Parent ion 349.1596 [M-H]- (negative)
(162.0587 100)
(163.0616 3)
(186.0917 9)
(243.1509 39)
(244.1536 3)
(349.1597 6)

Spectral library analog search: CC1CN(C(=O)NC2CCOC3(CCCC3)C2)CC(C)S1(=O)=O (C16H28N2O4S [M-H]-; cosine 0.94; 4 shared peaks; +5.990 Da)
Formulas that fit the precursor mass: C26H22O (-0.5 ppm), C18H26N2O3S (+1.3 ppm), C18H26F4S (-6.4 ppm), C10H23ClN10O2 (-7.2 ppm); 53 CHNOPSFCl formulas within 10 ppm
Molecular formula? C18H26N2O3S
Can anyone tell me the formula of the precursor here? C18H25N2O3S-
Deduced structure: CC(NC(=O)N1CC(C)S(=O)(=O)C(C)C1)c1cccc(C2CC2)c1
Which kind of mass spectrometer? Bruker timsTOF Pro 2
Collision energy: 20 eV
Collision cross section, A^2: 187.5
